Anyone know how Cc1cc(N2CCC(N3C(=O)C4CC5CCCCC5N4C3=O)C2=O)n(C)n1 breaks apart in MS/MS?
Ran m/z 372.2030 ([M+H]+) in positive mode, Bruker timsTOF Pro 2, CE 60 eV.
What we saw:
**Tall [over 30%]** 124.087 [C6H10N3+] 221.104 [C10H13N4O2+]
**Medium [5 to 30%]** 150.102 [C8H12N3+] 95.060 [C5H7N2+] 96.068 [C5H8N2+] 83.060 [C4H7N2+] 80.049 [C5H6N+] 81.070 [C6H9+]
**Short [up to 5%]** 79.054 [C6H7+] 97.076 [C5H9N2+] 178.098 [C9H12N3O+] 107.061 [C6H7N2+] 122.071 [C6H8N3+] 165.114 [C8H13N4+] 91.054 [C7H7+] 81.044 [C4H5N2+]
Collision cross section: 194.6
